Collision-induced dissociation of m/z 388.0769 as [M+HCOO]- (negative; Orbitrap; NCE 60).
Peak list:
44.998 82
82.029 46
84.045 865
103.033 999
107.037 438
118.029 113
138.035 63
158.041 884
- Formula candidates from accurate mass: C10H19F5NO2PS (-2.1 ppm), C13H23Cl2NO3S (+3.3 ppm), C10H11F2N9OS (+3.4 ppm), C14H15F2N3O3S (-4.4 ppm); 46 CHNOPSFCl formulas within 5 ppm
- Predicted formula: C14H15F2N3O3S
- Determine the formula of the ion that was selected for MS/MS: C15H16F2N3O5S-
- Annotated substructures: amide, lactam, thioether, benzene ring
- Output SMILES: c1cc(OC(F)F)ccc1NC(=O)CC1SC(=NC)N(C)C1=O
